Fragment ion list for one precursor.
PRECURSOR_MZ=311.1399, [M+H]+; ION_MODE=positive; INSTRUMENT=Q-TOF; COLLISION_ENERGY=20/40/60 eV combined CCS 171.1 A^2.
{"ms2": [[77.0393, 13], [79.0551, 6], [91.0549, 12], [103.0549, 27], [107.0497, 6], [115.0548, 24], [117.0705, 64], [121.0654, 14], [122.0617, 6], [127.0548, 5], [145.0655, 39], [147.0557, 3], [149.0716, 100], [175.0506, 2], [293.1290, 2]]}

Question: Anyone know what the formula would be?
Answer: C18H18N2O3
Question: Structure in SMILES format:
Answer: c1(C)cc(-c2noc(CC(O)Cc3ccccc3)n2)ccc1O
Question: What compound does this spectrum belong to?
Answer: 4-[5-(2-hydroxy-3-phenylpropyl)-1,2,4-oxadiazol-3-yl]-2-methylphenol
